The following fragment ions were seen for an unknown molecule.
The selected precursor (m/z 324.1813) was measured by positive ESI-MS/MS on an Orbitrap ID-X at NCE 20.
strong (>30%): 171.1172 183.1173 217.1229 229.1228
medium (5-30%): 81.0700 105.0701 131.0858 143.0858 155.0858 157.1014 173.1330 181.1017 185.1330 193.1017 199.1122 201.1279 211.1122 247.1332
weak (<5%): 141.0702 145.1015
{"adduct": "[M+NH4]+", "precursor_ion": "C17H26NO5+", "fragments": "229.1228 C15H17O2+, 217.1229 C14H17O2+, 211.1122 C15H15O+, 183.1173 C14H15+, 171.1172 C13H15+", "formula": "C17H22O5", "name": "Perymeniolide", "smiles": "C=C1C(=O)OC2C=C(COC(C)=O)CCC=C(CO)CCC12", "main_family": "Asteraceae"}
